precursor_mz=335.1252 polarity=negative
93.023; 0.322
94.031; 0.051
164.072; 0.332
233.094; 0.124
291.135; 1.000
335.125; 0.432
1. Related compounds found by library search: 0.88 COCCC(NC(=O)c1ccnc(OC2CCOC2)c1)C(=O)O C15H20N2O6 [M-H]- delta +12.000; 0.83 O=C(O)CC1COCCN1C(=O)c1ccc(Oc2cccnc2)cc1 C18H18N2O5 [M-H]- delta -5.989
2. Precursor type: [M-H]-
3. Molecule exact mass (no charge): 336.1321
4. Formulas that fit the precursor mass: C16H20N2O6 (+1.0 ppm), C16H23ClF2O3 (+6.2 ppm), C22H21FS (-6.9 ppm), C19H22ClFO2 (+9.6 ppm); 64 CHNOPSFCl formulas within 10 ppm
5. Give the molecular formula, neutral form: C16H20N2O6
6. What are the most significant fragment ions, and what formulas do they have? 291.135 C15H19N2O4-; 233.094 C12H13N2O3-; 164.072 C9H10NO2-; 94.031 C5H4NO-; 93.023 C5H3NO-
7. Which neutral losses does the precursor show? CO2 (carbon dioxide) to 291.135
8. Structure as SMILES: O=C(O)CC1COCCN1C(=O)c1ccnc(OC2CCOC2)c1
9. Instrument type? Bruker timsTOF Pro 2
10. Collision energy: stepped 20/40/60 eV
11. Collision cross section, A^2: 178.2
